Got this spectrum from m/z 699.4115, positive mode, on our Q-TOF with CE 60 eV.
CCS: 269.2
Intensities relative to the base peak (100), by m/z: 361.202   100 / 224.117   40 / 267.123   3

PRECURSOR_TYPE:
[2M+Na]+
Top-ranked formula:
C20H26N4O
Top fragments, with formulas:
267.123 C15H15N4O+; 224.117 C12H15N3Na+
Which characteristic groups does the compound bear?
urea, benzene ring, imidazole
Structure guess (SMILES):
C(c1nccn1Cc1ccccc1)N(C)C(=O)NC(C1CC1)C1CC1
